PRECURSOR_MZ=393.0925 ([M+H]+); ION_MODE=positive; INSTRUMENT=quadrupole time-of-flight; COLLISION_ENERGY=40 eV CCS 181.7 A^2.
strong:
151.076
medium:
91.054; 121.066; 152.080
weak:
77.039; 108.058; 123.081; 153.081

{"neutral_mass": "392.0848", "precursor_ion": "C17H22BrN4O2+", "fragments": "151.076 C9H11O2+, 121.066 C8H9O+, 91.054 C7H7+", "diagnostic_ions": "91.054 = benzyl/tropylium; 77.039 = phenyl", "formula": "C17H21BrN4O2", "rdbe": "9", "groups": "methoxy, tertiary amine, aniline nitrogen, benzene ring, pyrrolidine, pyrimidine, aryl bromide", "smiles": "c1(NC2CCN(Cc3cc(OC)cc(OC)c3)C2)ncc(Br)cn1"}
